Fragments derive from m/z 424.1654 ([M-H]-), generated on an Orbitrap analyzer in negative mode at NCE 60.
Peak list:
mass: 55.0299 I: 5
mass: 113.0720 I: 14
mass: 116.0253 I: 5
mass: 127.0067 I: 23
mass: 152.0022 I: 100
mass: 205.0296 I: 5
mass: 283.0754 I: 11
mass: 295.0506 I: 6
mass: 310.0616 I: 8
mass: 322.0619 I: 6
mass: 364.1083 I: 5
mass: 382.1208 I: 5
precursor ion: C21H23ClN7O-
formula: C21H24ClN7O
smiles: CC(C)(O)CNc1ncc(-c2ccnc(Nc3ccnc(Cl)c3)n2)c(CC2CC2)n1
name: Vps34-IN-1
